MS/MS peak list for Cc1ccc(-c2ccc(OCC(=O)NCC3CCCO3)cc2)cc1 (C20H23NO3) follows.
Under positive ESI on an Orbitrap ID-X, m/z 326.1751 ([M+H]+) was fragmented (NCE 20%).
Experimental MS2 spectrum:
**large (above 30% of base peak)** 85.065 [C5H9O+], 308.165 [C20H22NO2+], 326.175 [C20H24NO3+]
**medium (5-30%)** 67.054 [C5H7+], 102.091 [C5H12NO+], 114.091 [C6H12NO+], 197.096 [C14H13O+], 225.091 [C15H13O2+], 242.118 [C15H16NO2+]
**small (below 5%)** 70.065 [C4H8N+], 84.081 [C5H10N+], 142.086 [C7H12NO2+], 184.088 [C13H12O+], 185.096 [C13H13O+], 254.118 [C16H16NO2+]
